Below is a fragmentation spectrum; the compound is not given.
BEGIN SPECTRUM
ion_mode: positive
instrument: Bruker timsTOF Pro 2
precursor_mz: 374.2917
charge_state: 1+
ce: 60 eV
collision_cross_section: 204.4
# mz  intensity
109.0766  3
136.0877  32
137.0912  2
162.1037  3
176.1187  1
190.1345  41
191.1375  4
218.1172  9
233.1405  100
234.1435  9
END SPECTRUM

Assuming [M+H]+, subtracting the adduct gives 374.2917 - 1.0073 = 373.2844 Da for the neutral.
Even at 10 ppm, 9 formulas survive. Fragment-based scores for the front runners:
C21H35N5O +0.7 ppm, 93%
C21H43NS2 +2.0 ppm, 53%
C21H40FNOS +7.9 ppm, 64%
Fragment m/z 218.1172 (C11H14N4O+) is derivable from C21H35N5O only; C21H40FNOS lacks the atoms for it.
Looks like C21H35N5O is the answer: fragments fit, +0.7 ppm, RDBE 7.
MS2 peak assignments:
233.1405 C12H17N4O+, loss of C9H19N
218.1172 C11H14N4O+, loss of C10H22N
190.1345 C11H16N3+, loss of C10H20N2O
162.1037 C9H12N3+, loss of C12H24N2O
136.0877 C7H10N3+, loss of C14H26N2O
Which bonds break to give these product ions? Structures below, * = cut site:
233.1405 *C(=O)NC1CCN(c2cc(CC)ncn2)CC1
218.1172 *Cc1cc(N2CCC(NC(*)=O)CC2)ncn1
190.1345 *C1CCN(c2cc(CC)ncn2)CC1
The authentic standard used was N-[1-(6-ethylpyrimidin-4-yl)piperidin-4-yl]-3-(2-methylpropyl)piperidine-1-carboxamide, C21H35N5O, SMILES CCc1cc(N2CCC(NC(=O)N3CCCC(CC(C)C)C3)CC2)ncn1.
